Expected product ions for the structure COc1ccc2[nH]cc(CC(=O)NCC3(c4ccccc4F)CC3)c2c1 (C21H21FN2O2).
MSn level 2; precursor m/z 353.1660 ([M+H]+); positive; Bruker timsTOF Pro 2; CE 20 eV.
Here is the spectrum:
intermediate (5–30 %) | 149.0764 [C10H10F+]; 188.0709 [C11H10NO2+]; 205.0979 [C11H13N2O2+]; 308.1453; 353.1668 [C21H22FN2O2+]
dominant (> 30 %) | 160.0760 [C10H10NO+]; 166.1032 [C10H13FN+]
Ion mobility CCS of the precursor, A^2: 184.8
